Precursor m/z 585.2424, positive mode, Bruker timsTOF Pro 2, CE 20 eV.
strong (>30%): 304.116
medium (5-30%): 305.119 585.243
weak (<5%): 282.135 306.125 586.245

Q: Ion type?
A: [2M+Na]+
Q: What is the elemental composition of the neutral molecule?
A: C14H19NO5
Q: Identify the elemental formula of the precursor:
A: C28H38N2NaO10+
